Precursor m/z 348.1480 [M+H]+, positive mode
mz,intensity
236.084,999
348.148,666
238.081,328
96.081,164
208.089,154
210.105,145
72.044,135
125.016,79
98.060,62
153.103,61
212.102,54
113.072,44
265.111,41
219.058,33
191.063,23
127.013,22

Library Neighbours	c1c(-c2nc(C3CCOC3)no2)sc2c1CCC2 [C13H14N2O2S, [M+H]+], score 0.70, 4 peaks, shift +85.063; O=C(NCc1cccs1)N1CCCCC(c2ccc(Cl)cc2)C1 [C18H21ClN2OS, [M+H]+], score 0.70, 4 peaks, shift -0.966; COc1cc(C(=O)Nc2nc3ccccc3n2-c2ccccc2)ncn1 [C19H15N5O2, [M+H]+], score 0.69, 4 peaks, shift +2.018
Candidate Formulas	C13H25ClF3N3S (-0.7 ppm), C11H21F4N5OS (+1.2 ppm), C18H22ClN3O2 (+1.9 ppm), C13H27F2NO3S2 (+2.0 ppm), C13H20ClF2N7 (-8.5 ppm); 66 CHNOPSFCl formulas within 10 ppm
Formula	C18H22ClN3O2
Diagnostic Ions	125.016 = chlorobenzyl
Smiles	O=C(Nc1c(C)noc1C)N1CCCCCC1c1ccc(Cl)cc1
Instrument	Bruker timsTOF Pro 2
Collision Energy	20 eV
Ccs	180.9
